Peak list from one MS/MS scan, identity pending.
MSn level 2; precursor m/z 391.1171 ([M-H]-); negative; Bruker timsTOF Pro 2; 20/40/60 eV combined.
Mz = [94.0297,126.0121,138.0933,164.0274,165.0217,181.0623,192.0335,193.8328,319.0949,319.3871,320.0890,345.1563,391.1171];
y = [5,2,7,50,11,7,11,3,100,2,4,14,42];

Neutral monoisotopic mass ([M-H]-): 391.1171 + 1.0073 = 392.1244 Da
Accurate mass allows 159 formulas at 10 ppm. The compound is C18H21ClN4O4 (-1.9 ppm, 10 rings plus double bonds).
Interpretation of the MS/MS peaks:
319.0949 C15H16ClN4O2-, loss of C3H4O2
192.0335 C9H7ClN3-, loss of C9H13NO4
138.0933 C8H12NO-, loss of C10H8ClN3O3
94.0297 C5H4NO-, loss of C13H16ClN3O3
Fragment-to-structure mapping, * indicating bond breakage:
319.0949 *N(C(=O)c1nnn(-c2ccccc2Cl)c1C)C1CCOCC1
192.0335 *c1nnn(-c2ccccc2Cl)c1C
Pretty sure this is Cc1c(C(=O)N(CCC(=O)O)C2CCOCC2)nnn1-c1ccccc1Cl - formula checks out as C18H21ClN4O4.
